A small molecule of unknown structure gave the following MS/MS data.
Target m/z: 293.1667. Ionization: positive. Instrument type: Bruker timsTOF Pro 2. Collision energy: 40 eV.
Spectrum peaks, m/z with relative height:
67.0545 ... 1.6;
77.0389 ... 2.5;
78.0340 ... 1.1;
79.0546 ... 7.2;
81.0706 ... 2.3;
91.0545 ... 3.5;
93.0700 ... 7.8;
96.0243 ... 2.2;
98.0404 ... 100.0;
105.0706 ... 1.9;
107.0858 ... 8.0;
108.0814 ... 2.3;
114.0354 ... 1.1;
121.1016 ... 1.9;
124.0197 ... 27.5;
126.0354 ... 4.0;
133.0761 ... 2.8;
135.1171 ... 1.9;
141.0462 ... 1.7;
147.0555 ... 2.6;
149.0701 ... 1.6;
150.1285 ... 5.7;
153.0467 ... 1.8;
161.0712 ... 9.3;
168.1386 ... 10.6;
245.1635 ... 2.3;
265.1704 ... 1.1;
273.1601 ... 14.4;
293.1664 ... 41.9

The [M+H]+ assignment implies a neutral mass of 293.1667 - 1.0073 = 292.1594 Da.
Candidate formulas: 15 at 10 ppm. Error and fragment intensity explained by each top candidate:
C9H21FN8S +0.1 ppm, 83%
C16H21FN2O2 +2.5 ppm, 100%
C9H18F2N8O +7.7 ppm, 81%
Discriminating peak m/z 265.1704: C16H21FN2O2 explains as C15H22FN2O+; C9H21FN8S has no candidate.
Consensus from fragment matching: C16H21FN2O2 (+2.5 ppm error, RDBE 7).
Annotated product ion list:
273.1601 C16H21N2O2+, loss of hydrogen fluoride (FH)
168.1386 C10H18NO+, loss of C6H4FNO
161.0712 C9H9N2O+, loss of C7H13FO
124.0197 C6H3FNO+, loss of C10H19NO
98.0404 C5H5FN+, loss of C11H17NO2
Possible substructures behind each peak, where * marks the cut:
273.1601 *c1cnccc1C(=O)N1CCC2(CCC(O)CC2)CC1
168.1386 *N1CCC2(CCC(O)CC2)CC1
124.0197 *C(=O)c1ccncc1F
98.0404 *c1ccncc1F
Compound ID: 3-(3-fluoropyridine-4-carbonyl)-3-azaspiro[5.5]undecan-9-ol; molecular formula C16H21FN2O2; SMILES O=C(c1ccncc1F)N1CCC2(CCC(O)CC2)CC1
